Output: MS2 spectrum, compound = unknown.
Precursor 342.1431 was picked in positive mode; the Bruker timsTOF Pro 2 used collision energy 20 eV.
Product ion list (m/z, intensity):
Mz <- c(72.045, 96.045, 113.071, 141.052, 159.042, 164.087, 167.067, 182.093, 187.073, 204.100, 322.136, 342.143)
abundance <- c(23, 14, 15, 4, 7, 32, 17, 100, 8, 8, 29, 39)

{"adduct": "[M+H]+", "formula": "C16H18F3N3O2", "smiles": "C(=O)(NCc1cc(C)no1)NC(C)Cc1ccc(C(F)(F)F)cc1"}
